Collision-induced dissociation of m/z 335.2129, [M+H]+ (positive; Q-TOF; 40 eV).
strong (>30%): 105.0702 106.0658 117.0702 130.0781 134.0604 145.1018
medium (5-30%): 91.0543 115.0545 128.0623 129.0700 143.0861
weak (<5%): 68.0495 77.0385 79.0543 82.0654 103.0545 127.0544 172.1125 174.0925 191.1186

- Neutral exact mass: 334.2045
- Deduce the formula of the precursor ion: C22H27N2O+
- Base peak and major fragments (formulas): 145.1018 C11H13+, 134.0604 C8H8NO+, 130.0781 C10H10+, 106.0658 C7H8N+, 105.0702 C8H9+
- What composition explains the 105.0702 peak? C8H9+
- What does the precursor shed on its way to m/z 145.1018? C11H14N2O
- Diagnostic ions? 91.0543 = benzyl/tropylium
- What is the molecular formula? C22H26N2O
- how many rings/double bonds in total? 11
- Predicted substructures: amide; tertiary amine; benzene ring
- Resolved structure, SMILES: Cc1ccccc1C1CC(N(Cc2ccc(C(N)=O)cc2)C2CC2)C1
